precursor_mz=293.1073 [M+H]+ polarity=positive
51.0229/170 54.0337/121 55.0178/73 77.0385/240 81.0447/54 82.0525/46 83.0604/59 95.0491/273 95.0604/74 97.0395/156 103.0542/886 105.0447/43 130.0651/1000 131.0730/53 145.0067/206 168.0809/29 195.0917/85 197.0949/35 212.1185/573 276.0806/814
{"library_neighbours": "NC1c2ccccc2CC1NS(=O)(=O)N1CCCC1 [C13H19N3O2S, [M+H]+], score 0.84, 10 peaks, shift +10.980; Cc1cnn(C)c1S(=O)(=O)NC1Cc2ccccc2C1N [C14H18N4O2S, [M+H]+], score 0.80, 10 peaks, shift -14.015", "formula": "C13H16N4O2S", "fragments": "276.0806 C13H14N3O2S+; 145.0067 C4H5N2O2S+; 130.0651 C9H8N+; 103.0542 C8H7+; 77.0385 C6H5+", "name": "N-[(1R,2R)-1-amino-2,3-dihydro-1H-inden-2-yl]-1-methyl-1H-pyrazole-5-sulfonamide", "smiles": "Cn1nccc1S(=O)(=O)NC1Cc2ccccc2C1N", "instrument": "Orbitrap ID-X, MSn scans merged into one pseudo-MS2", "collision_energy": "NCE 15/20/40/60 merged"}
